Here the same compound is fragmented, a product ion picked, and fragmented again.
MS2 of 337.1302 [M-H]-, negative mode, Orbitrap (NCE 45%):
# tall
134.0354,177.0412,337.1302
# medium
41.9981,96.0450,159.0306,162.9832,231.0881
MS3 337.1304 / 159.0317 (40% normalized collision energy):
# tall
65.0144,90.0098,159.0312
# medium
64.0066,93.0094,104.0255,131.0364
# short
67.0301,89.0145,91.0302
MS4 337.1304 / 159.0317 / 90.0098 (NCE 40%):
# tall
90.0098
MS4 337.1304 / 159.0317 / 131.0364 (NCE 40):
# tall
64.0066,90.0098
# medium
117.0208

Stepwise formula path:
C18H17N4O3-, minus C11H14O2 gives C7H3N4O-, minus CO gives C6H3N4-
Question: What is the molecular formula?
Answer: C18H18N4O3
Question: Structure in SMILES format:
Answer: C1(CNC(=O)c2c[nH]n3c(=O)ccnc23)(C(O)c2ccccc2)CC1
